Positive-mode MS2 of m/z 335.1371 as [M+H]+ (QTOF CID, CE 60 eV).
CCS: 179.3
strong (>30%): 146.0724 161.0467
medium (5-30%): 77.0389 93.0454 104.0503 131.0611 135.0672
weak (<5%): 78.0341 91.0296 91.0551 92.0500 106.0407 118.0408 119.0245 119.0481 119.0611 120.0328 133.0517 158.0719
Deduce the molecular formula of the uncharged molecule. C16H14N8O. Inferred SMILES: O=C(NCc1nncn1-c1ccccc1)Nc1nc2ccccn2n1.
